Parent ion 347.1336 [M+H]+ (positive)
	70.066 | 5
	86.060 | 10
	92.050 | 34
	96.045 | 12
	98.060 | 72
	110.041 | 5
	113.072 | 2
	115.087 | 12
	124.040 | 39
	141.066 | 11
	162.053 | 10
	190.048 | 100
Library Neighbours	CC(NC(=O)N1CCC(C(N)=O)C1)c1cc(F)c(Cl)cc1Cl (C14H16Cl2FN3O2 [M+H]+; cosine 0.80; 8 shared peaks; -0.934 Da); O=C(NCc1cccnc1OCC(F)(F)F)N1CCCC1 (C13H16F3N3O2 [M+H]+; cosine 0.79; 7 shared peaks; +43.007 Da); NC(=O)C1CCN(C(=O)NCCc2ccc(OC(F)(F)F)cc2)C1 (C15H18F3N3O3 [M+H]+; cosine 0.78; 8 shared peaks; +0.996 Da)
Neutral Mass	346.1253
Candidate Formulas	C14H17F3N4O3 (+3.0 ppm), C13H25ClF2N2O2S (-8.7 ppm), C12H17ClF2N8 (+8.8 ppm); 76 CHNOPSFCl formulas within 10 ppm
Formula	C14H17F3N4O3
Fragments	190.048 C8H7F3NO+, 98.060 C5H8NO+, 92.050 C6H6N+
Smiles	NC(=O)C1CCN(C(=O)NCc2cccnc2OCC(F)(F)F)C1
Instrument	Bruker timsTOF Pro 2
Collision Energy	40 eV
Ccs	172.0
